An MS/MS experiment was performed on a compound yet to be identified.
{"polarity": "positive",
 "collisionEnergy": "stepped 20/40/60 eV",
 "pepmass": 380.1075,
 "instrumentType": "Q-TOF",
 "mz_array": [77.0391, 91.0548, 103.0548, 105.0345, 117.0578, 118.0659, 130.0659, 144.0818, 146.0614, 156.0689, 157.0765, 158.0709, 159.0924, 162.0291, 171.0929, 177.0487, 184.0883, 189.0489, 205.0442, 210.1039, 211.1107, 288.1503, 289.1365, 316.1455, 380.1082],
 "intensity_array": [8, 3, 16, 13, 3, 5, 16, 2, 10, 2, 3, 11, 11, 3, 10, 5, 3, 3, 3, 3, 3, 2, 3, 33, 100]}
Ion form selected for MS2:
[M+H]+
Neutral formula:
C20H17N3O3S
Connectivity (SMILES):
Cc1cccc(-n2ccnc2S(=O)(=O)Cc2cc(-c3ccccc3)on2)c1
Compound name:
3-({[1-(3-methylphenyl)-1H-imidazol-2-yl]sulfonyl}methyl)-5-phenyl-1,2-oxazole
